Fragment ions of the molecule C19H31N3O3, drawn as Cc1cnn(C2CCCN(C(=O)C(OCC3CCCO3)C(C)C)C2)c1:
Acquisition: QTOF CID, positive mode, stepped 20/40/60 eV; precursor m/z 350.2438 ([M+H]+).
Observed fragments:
High (>30%): 350.244 [C19H32N3O3+]. Mid (5-30%): 220.181 [C13H22N3+] 85.066 [C5H9O+] 138.128 [C9H16N+] 166.133 [C9H16N3+] 84.081 [C5H10N+] 157.123 [C9H17O2+] 248.177 [C14H22N3O+] 192.114 [C10H14N3O+]. Low (<5%): 266.187 [C14H24N3O2+] 268.191 [C15H26NO3+].
Collision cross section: 182.1
